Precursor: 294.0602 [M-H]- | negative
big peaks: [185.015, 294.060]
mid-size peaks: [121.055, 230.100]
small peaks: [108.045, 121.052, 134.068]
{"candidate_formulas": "C14H14FNO3S (-1.2 ppm), C8H17Cl2F2N3O2 (+3.0 ppm), C7H11F2N7O2S (+4.0 ppm), C6H13ClF3N5O3 (+5.3 ppm), C9H18ClN5S2 (-5.9 ppm); 42 CHNOPSFCl formulas within 10 ppm", "formula": "C14H14FNO3S", "fragments": "185.015 C7H7NO3S-", "groups": "sulfone; benzene ring; pyridine; aryl fluoride", "smiles": "Cn1ccc(CS(=O)(=O)Cc2ccc(F)cc2)cc1=O", "instrument": "Bruker timsTOF Pro 2", "collision_energy": "20/40/60 eV combined", "ccs": "163.8"}
